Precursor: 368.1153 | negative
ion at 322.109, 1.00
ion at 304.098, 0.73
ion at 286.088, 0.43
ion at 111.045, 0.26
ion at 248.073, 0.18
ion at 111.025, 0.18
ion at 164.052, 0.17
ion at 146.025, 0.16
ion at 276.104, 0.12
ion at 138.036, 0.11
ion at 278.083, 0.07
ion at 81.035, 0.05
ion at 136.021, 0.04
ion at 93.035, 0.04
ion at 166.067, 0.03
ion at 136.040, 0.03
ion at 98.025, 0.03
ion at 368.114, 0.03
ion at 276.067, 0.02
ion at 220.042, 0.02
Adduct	[M+HCOO]-
Neutral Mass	323.1169
Candidate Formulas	C16H18FNO5 (+0.6 ppm), C9H18FN7O3S (-1.5 ppm), C13H26NO2PS2 (+8.8 ppm); 50 CHNOPSFCl formulas within 10 ppm
Formula	C16H18FNO5
Smiles	c12cccc(F)c1OCCC2NC(=O)C1=CC(O)C(O)C(O)C1
Instrument	Bruker timsTOF Pro 2
Collision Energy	20/40/60 eV combined
Ccs	181.8
